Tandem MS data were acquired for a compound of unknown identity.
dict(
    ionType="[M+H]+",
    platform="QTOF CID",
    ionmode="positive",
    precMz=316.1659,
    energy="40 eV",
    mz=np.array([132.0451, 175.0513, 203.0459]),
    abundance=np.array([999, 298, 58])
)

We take [M+H]+, so the intact neutral weighs 316.1659 - 1.0073 = 315.1586 Da.
Considering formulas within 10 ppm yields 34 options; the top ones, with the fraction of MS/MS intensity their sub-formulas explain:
C17H21N3O3 +1.1 ppm, 100%
C10H21N9OS -1.1 ppm, 100%
C14H22FN3O4 -2.6 ppm, 100%
C13H25F3NO2P +3.6 ppm, 100%
C11H22N7O2P +4.3 ppm, 78%
Tie-break: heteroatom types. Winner C17H21N3O3 (+1.1 ppm, RDBE 9); runner-up C10H21N9OS needs more element kinds.
Diagnostic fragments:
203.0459 C10H7N2O3+, loss of C7H15N
175.0513 C9H7N2O2+, loss of C8H15NO
Here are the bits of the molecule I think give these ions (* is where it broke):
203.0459 *C(=O)Cn1c(=O)[nH]c(=O)c2ccccc21
175.0513 *Cn1c(=O)[nH]c(=O)c2ccccc21
Everything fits CC(C)(CNC(=O)Cn1c(=O)[nH]c(=O)c2ccccc21)C1CC1, a C17H21N3O3 molecule.
